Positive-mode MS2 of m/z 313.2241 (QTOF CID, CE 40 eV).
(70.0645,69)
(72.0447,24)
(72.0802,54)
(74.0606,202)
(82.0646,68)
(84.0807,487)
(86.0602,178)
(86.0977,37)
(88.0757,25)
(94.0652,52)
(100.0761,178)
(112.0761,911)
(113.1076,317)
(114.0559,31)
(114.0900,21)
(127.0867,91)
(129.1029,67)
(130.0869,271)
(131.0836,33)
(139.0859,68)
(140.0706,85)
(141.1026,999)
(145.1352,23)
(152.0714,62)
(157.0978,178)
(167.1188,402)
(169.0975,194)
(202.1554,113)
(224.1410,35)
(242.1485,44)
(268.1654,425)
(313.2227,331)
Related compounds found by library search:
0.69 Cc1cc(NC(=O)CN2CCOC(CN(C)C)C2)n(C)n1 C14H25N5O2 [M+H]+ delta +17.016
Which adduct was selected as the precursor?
[M+H]+
What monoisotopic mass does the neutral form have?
312.2161
Formula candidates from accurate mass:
C15H28N4O3 (+2.2 ppm), C10H29ClN8O (+4.9 ppm), C10H26F2N8O (-9.4 ppm); 9 CHNOPSFCl formulas within 10 ppm
Formula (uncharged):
C15H28N4O3
MS2 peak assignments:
141.1026 C7H13N2O+, 112.0761 C6H10NO+, 84.0807 C5H10N+
Do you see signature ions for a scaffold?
100.0761 = methylene-morpholinium
Write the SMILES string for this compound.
C1CCNC(=O)C(NC(=O)CN2CCOC(CN(C)C)C2)C1
